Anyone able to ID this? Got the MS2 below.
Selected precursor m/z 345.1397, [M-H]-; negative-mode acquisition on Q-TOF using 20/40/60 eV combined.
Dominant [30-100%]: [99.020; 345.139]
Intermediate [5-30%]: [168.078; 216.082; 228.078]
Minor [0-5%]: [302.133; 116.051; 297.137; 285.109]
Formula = C17H22N4O2S
Groups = amide; urea; thioether; benzene ring; indole; pyrrolidine
Smiles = CSC1CCN(C(=O)C(Cc2c[nH]c3ccccc23)NC(N)=O)C1
